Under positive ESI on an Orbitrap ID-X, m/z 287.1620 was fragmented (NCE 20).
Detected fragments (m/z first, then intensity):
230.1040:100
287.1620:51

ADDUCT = [M+H]+
CANDIDATE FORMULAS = C14H18N6O (+1.8 ppm), C12H23N4O2P (-4.0 ppm), C19H20F2 (+5.0 ppm); 9 CHNOPSFCl formulas within 5 ppm
FORMULA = C14H18N6O
FRAGMENTS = 230.1040 C11H12N5O+
SMILES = N(C(=O)c1ccnc(N2CCN(C)CC2)c1)c1cn[nH]c1
